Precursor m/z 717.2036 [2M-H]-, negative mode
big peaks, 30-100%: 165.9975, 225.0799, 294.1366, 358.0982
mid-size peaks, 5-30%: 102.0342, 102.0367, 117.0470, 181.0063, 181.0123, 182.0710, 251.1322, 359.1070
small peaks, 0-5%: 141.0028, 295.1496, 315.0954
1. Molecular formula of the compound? C16H17N5O3S
2. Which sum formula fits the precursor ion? C32H33N10O6S2-
3. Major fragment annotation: 358.0982 C16H16N5O3S-; 141.0028 C6H5O2S-; 117.0470 C7H5N2-; 102.0367 C4H8NS-; 102.0342 C7H4N-
4. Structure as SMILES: N#Cc1ccccc1S(=O)(=O)N1CCCC(c2cc(C(N)=O)[nH]n2)C1
5. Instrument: Bruker timsTOF Pro 2
6. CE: 60 eV
7. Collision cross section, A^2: 236.4
